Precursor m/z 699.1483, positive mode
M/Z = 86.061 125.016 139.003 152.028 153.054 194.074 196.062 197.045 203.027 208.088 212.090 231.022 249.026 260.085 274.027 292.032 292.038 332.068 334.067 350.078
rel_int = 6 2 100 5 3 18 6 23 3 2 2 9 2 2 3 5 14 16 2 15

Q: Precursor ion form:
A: [2M+H]+
Q: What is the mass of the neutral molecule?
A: 349.0717
Q: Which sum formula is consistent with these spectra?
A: C17H16ClNO5
Q: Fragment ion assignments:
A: 332.068 C17H15ClNO4+, 292.038 C14H11ClNO4+, 197.045 C9H9O5+, 196.062 C9H10NO4+, 194.074 C11H13ClN+, 152.028 C8H7ClN+, 139.003 C6H3O4+, 86.061 C4H8NO+
Q: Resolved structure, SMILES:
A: CC1COC(c2cccc(Cl)c2)CN1C(=O)c1cc(C(=O)O)co1
Q: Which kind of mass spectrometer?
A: Bruker timsTOF Pro 2
Q: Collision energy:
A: 60 eV
Q: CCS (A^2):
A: 243.8
